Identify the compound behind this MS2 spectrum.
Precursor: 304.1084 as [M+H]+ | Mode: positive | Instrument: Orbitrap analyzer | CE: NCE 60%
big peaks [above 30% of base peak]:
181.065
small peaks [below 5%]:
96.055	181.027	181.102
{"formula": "C18H13N3O2", "smiles": "O=C(Nc1ncccn1)C1c2ccccc2Oc2ccccc21", "name": "N-pyrimidin-2-yl-9H-xanthene-9-carboxamide"}
